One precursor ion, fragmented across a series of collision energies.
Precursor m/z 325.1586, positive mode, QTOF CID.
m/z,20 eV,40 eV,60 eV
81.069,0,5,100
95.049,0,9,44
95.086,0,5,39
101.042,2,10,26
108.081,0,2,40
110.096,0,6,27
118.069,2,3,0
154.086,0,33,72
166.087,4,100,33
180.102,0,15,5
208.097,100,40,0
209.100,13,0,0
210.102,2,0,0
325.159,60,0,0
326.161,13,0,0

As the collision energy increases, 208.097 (C11H14NO3+) gives way to 81.069 (C6H9+) as the dominant ion.
Determine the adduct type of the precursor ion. [M+H]+. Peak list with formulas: 208.097 C11H14NO3+; 180.102 C10H14NO2+; 166.087 C9H12NO2+; 154.086 C8H12NO2+; 110.096 C7H12N+; 108.081 C7H10N+; 101.042 C5H9S+; 95.086 C7H11+. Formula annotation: C16H24N2O3S. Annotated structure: O=C(CCN1C(=O)C2CCCCC2C1=O)NC1CCSCC1.
